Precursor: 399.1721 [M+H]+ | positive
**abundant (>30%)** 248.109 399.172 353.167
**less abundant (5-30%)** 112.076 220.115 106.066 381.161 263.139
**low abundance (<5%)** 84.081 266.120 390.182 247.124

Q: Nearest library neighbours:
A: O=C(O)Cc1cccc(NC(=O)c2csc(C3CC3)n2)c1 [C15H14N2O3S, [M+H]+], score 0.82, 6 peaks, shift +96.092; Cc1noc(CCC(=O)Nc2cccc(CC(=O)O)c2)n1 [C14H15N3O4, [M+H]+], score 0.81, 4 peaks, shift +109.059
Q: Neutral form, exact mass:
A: 398.1642
Q: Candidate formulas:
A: C22H23FN2O4 (+1.6 ppm), C16H25F3N2O6 (-4.1 ppm), C13H28FN6O3PS (-4.3 ppm), C19H33Cl2FOS (+8.8 ppm); 121 CHNOPSFCl formulas within 10 ppm
Q: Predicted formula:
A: C22H23FN2O4
Q: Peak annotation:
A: 353.167 C21H22FN2O2+, 248.109 C14H15FNO2+, 112.076 C6H10NO+
Q: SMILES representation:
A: O=C(NC(C(=O)O)c1ccccc1)C1CCCN(C(=O)Cc2ccc(F)cc2)C1
Q: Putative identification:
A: (2S)-2-({1-[2-(4-fluorophenyl)acetyl]piperidin-3-yl}formamido)-2-phenylacetic acid
Q: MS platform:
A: Bruker timsTOF Pro 2
Q: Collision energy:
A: 20 eV
Q: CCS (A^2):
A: 192.9
